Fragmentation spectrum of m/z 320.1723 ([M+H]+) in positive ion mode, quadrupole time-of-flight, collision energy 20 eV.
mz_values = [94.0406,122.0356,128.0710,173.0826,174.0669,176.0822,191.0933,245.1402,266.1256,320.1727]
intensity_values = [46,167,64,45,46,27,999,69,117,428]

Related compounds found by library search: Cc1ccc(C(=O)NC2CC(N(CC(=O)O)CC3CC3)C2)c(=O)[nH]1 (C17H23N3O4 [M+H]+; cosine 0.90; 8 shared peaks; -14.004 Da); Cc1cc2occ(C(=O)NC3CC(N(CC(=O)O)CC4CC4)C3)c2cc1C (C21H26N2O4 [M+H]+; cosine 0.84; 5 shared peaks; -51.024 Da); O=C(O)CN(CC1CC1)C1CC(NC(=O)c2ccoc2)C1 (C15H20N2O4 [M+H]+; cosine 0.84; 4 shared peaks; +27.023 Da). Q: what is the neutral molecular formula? C15H21N5O3. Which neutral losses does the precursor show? C2H5NO2 (glycine) to 245.1402. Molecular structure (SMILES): N(CC(=O)O)(CC1CC1)C1CC(NC(=O)c2nccnc2N)C1.
